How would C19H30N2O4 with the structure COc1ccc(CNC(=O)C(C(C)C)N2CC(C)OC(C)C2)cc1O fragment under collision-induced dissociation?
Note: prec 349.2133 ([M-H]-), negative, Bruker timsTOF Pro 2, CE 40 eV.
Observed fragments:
strong (>30%): 213.160
medium (5-30%): 169.134 195.150 334.191
weak (<5%): 112.076 121.028
Collision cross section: 190.8
